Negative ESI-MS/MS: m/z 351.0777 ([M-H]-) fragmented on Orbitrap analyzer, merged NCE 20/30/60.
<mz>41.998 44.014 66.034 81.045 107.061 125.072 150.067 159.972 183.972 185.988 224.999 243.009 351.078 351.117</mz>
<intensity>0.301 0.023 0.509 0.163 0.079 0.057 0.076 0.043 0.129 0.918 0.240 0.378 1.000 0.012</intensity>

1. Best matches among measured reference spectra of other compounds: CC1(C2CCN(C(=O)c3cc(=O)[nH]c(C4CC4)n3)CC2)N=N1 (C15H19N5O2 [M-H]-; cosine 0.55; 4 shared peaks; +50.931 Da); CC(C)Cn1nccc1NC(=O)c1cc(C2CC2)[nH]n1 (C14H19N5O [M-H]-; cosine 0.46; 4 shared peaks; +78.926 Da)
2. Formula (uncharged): C16H18Cl2N4O
3. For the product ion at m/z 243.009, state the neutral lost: C6H8N2
4. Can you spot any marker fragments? 41.998 = cyanate
5. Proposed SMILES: Cc1cc(C(=O)N2CCCN(c3ccc(Cl)c(Cl)c3)CC2)n[nH]1
